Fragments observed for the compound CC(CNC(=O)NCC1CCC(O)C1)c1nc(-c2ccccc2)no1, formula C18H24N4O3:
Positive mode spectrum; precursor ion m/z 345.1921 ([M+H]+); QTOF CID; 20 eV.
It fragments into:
mz,intensity,formula
116.1072,4,C6H14NO+
119.0608,9,C7H7N2+
175.0874,14,C10H11N2O+
187.0871,5,C11H11N2O+
204.1134,100,C11H14N3O+
230.0929,13,C12H12N3O2+
327.1826,13,C18H23N4O2+
345.1931,17,C18H25N4O3+
